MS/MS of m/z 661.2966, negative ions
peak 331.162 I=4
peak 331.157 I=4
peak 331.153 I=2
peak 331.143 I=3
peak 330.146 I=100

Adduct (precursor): [2M-H]-. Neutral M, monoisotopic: 331.1532. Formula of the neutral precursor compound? C17H21N3O4. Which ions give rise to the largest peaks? 330.146 C17H20N3O4-. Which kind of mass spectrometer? Bruker timsTOF Pro 2. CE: 20 eV. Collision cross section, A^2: 255.3.
